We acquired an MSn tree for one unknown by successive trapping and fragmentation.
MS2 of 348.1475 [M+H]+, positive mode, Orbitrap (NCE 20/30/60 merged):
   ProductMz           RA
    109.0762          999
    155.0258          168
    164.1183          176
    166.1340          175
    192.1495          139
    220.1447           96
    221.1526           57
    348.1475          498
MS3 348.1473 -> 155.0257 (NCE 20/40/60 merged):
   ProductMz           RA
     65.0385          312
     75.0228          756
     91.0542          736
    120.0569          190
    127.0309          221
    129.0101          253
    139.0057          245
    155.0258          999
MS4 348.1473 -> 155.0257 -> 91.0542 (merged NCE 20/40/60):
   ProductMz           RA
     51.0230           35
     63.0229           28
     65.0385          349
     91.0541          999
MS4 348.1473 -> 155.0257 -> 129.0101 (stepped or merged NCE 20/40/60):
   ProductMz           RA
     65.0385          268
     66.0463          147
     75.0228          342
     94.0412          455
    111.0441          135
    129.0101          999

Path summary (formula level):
C18H23ClN3O2+ -(C10H15N3O)-> C8H8ClO+ -(CHClO)-> C7H7+
C18H23ClN3O2+ -(C10H15N3O)-> C8H8ClO+ -(C2H2)-> C6H6ClO+
Formula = C18H22ClN3O2
Smiles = CC(Oc1ccccc1Cl)C(=O)N1CCC(c2ccnn2C)CC1
